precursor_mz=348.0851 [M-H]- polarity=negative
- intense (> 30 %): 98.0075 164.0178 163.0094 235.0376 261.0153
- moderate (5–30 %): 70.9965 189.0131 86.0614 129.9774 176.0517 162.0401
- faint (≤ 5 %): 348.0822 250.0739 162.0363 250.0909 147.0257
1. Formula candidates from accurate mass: C16H19N3O2S2 (+1.5 ppm), C15H21ClFNO3S (+2.6 ppm), C10H19ClF3N5OS (-7.8 ppm); 95 CHNOPSFCl formulas within 10 ppm
2. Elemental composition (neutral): C16H19N3O2S2
3. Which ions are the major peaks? 261.0153 C12H9N2OS2-; 164.0178 C8H6NOS-; 163.0094 C8H5NOS-; 98.0075 C4H4NS-; 86.0614 C4H8NO-
4. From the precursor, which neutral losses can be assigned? C4H9NO (morpholine) to 261.0153
5. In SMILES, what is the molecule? Cc1csc(Sc2ccc(NC(=O)N3CCOCC3)c(C)c2)n1
6. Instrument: Bruker timsTOF Pro 2
7. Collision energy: 40 eV
8. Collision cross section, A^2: 190.0
